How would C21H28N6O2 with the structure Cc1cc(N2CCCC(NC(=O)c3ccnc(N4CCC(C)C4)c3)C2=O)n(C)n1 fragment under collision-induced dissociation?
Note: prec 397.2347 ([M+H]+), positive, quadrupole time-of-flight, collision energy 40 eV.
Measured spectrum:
134.097 : 77; 146.084 : 23; 151.111 : 26; 161.108 : 277; 164.119 : 999; 166.134 : 76; 182.130 : 24; 189.103 : 230; 206.129 : 410; 230.129 : 40; 351.193 : 30; 379.224 : 36; 397.235 : 179
Collision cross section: 212.3
